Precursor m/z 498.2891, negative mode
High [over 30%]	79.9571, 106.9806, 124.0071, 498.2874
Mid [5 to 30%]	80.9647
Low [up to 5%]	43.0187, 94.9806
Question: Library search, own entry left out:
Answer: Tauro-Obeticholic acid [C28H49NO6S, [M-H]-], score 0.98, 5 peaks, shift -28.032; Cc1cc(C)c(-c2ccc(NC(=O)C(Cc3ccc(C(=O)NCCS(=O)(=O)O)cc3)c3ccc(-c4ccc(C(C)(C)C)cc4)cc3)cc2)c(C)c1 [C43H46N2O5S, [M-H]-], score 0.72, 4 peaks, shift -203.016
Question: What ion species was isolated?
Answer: [M-H]-
Question: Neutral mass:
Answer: 499.2968
Question: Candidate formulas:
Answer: C19H40ClF2N9O2 (+0.4 ppm), C26H45NO6S (-0.8 ppm), C24H42ClF4N3O (+2.2 ppm); 52 CHNOPSFCl formulas within 5 ppm
Question: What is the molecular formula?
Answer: C26H45NO6S
Question: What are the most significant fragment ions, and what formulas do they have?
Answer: 124.0071 C2H6NO3S-; 106.9806 C2H3O3S-; 80.9647 HO3S-; 79.9571 O3S-
Question: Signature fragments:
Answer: 124.0071 = taurine; 79.9571 = SO3 radical anion
Question: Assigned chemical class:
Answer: Bile acids, alcohols and derivatives
Question: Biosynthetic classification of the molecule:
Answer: Terpenoids; Steroids; Cholane steroids
Question: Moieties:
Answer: amide, alcohol, sulfonic acid, steroid-type tetracycle
Question: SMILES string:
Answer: CC(CCC(=O)NCCS(=O)(=O)O)C1CCC2C3C(O)CC4CC(O)CCC4(C)C3CCC12C
Question: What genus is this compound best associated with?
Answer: Homo
Question: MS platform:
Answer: Orbitrap ID-X, MSn scans merged into one pseudo-MS2
Question: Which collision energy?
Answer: NCE 20/40/60/75 merged
